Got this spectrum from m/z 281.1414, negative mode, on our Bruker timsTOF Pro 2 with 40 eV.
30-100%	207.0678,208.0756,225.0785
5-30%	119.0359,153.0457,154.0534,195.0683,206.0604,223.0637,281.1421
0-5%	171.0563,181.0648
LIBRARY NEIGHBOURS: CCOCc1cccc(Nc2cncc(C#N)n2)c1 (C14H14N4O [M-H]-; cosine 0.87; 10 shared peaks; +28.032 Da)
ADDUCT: [M-H]-
FORMULA: C16H18N4O
FRAGMENTS: 225.0785 C12H9N4O-; 223.0637 C12H7N4O-; 207.0678 C12H7N4-
GROUPS: aniline nitrogen, nitrile, benzene ring
SMILES: CC(C)(C)OCc1cccc(Nc2cncc(C#N)n2)c1
